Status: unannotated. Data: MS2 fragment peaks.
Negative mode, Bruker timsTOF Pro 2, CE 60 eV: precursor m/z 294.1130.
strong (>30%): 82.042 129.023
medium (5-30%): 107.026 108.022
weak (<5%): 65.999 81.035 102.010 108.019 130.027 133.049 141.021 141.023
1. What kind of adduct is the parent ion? [M-H]-
2. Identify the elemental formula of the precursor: C13H17ClN5O-
3. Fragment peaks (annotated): 129.023 C5H6ClN2-; 107.026 C5H3N2O-; 82.042 C3H4N3-
4. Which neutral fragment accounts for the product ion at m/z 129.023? C8H11N3O
5. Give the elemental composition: C13H18ClN5O
6. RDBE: 7
7. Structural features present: amide; pyrazole; aryl chloride
8. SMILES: Cc1nn(CC(=O)Nc2ccnn2C(C)C)c(C)c1Cl
